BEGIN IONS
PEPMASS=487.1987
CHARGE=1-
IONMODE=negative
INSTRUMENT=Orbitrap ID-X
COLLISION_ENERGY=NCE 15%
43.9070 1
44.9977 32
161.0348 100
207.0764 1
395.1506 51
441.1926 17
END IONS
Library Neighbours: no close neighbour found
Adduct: [M+HCOO]-
Formula: C26H26N4O3
Groups: ester, urea, benzene ring, pyridine, indole
Smiles: CCOC(=O)c1ccccc1NC(=O)NCC(c1cccnc1)c1cn(C)c2ccccc12
Name: ETHYL 2-({[2-(1-METHYL-1H-INDOL-3-YL)-2-(PYRIDIN-3-YL)ETHYL]CARBAMOYL}AMINO)BENZOATE
